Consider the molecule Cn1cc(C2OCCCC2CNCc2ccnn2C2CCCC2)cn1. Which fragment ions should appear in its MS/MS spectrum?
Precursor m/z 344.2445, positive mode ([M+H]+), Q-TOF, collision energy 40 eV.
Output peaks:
* 178.134=20 "C10H16N3+"
* 167.118=45 "C9H15N2O+"
* 149.108=82 "C9H13N2+"
* 121.076=3 "C7H9N2+"
* 110.072=51 "C5H8N3+"
* 95.061=9 "C5H7N2+"
* 83.061=46 "C4H7N2+"
* 81.045=100 "C4H5N2+"
* 67.055=5 "C5H7+"
Collision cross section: 184.7
